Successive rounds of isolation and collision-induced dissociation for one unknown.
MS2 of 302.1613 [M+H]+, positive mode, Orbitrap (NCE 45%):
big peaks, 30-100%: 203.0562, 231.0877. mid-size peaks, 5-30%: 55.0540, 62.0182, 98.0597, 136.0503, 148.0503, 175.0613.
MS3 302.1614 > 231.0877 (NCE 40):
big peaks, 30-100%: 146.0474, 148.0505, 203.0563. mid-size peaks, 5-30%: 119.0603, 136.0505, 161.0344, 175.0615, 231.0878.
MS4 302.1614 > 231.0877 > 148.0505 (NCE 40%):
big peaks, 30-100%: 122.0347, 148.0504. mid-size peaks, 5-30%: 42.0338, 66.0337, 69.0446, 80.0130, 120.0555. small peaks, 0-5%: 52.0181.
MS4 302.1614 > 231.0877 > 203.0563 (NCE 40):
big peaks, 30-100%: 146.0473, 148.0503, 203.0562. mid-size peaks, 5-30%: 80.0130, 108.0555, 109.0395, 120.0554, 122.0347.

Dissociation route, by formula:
C15H20N5O2+ -(C4H9N)-> C11H11N4O2+ -(C4H5NO)-> C7H6N3O+
C15H20N5O2+ -(C4H9N)-> C11H11N4O2+ -(C2H4)-> C9H7N4O2+
Empirical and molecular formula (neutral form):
C15H19N5O2
SMILES:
CCOc1ccc(-n2ncc(C(=O)N3CCCC3)c2C)nn1
